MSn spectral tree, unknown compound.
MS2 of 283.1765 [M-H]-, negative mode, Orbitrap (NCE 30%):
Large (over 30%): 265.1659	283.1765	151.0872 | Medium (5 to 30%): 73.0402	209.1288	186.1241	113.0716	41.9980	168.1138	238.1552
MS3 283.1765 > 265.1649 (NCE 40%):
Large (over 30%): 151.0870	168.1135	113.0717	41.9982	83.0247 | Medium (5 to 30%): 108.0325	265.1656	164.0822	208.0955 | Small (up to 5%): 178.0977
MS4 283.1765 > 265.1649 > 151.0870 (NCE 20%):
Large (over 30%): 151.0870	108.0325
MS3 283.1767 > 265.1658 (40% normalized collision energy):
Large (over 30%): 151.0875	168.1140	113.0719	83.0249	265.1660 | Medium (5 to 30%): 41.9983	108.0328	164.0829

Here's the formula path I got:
C13H23N4O3- -(H2O)-> C13H21N4O2- -(C5H10N2O)-> C8H11N2O-
Predicted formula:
C13H24N4O3
Compound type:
Amino acids, peptides, and analogues
Elucidated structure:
CC(C)CC(NC(=O)C1CCCN1)C(=O)NCC(N)=O
Identified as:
Melanostatin
What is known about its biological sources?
Streptomyces clavifer
